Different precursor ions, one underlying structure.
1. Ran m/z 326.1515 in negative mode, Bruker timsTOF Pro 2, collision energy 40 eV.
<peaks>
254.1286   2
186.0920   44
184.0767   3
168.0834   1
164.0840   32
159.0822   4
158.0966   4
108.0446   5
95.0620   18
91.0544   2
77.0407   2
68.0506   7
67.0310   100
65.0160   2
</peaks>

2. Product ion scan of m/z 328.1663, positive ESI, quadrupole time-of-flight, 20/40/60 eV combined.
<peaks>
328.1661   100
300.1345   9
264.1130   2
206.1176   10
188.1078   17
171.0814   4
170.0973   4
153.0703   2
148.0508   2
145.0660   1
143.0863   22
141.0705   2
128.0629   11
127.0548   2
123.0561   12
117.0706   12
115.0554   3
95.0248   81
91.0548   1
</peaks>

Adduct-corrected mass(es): 327.1588 from 326.1515 as [M-H]-; 327.1590 from 328.1663 as [M+H]+.
formula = C18H21N3O3
fragments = from the [M+H]+ precursor, 188.1078 C12H14NO+; 143.0863 C11H11+; 123.0561 C6H7N2O+; 117.0706 C9H9+; 95.0248 C4H3N2O+
smiles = CCn1nccc1C(=O)N1CCC(c2ccccc2C(=O)O)CC1
